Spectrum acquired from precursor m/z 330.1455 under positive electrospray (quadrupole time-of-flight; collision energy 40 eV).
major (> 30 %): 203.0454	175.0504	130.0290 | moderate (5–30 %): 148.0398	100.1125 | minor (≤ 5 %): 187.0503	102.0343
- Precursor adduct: [M+H]+
- Predicted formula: C17H19N3O4
- What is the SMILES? O=C(O)c1nn(CC(=O)N2CCCCCC2)c(=O)c2ccccc12
